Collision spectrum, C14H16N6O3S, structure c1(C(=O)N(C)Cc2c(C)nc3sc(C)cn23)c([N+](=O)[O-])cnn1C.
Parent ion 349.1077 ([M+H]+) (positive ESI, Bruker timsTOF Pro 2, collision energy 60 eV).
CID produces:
73.011[3]
79.030[4]
80.037[6]
83.024[15]
99.014[3]
106.065[3]
107.073[3]
124.022[9]
125.022[12]
132.069[2]
138.037[5]
139.033[8]
151.033[29]
153.049[9]
165.049[100]
167.044[5]
